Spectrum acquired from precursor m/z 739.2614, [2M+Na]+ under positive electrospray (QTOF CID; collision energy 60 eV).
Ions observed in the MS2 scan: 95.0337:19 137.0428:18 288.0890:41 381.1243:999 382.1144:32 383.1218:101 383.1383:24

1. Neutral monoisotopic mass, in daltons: 358.1351
2. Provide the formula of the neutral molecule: C19H22N2O3S
3. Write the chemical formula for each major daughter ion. 381.1243 C19H22N2NaO3S+
4. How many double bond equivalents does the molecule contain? 10
